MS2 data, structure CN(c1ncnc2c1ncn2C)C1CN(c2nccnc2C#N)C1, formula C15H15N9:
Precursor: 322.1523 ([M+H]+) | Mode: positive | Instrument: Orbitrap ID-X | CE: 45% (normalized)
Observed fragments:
strong (>30%): 159.0664 164.0929 188.0929
medium (5-30%): 132.0555 149.0820 190.1086 202.1086 322.1522
weak (<5%): 56.0494 133.0509 150.0661 176.0931
